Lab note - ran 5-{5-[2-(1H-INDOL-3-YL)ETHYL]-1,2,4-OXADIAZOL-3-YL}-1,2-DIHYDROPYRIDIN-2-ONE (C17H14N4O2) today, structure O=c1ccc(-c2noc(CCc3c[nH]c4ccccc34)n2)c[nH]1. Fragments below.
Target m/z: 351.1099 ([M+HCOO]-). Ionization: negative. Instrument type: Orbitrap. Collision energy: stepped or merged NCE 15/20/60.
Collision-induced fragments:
abundant: 119.0244,134.0352,142.0654,162.0301,305.1036
less abundant: 133.0274
low abundance: 44.9977
